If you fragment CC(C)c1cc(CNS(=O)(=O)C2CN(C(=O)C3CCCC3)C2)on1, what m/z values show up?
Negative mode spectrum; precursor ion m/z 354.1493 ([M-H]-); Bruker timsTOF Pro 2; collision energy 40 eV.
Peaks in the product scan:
63.963 = 9 O2S-, 64.970 = 16 HO2S-, 79.981 = 5 H2NO2S-, 111.081 = 2 C7H11O-, 112.077 = 49 C6H10NO-, 125.097 = 10 C8H13O-, 152.108 = 100 C9H14NO-, 167.119 = 13, 203.050 = 11 C7H11N2O3S-, 216.070 = 63 C9H14NO3S-, 231.082 = 7 C9H15N2O3S-, 258.089 = 2
Collision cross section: 192.7
